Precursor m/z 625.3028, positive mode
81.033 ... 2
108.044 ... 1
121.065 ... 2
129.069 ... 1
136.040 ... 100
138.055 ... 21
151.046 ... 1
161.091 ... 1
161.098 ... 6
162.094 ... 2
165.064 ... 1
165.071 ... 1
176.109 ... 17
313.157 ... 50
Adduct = [2M+H]+
Formula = C18H20N2O3
Smiles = COc1cccc(C2CCCN2C(=O)c2ccc(=O)n(C)c2)c1
Instrument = Bruker timsTOF Pro 2
Collision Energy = 60 eV
Ccs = 254.0
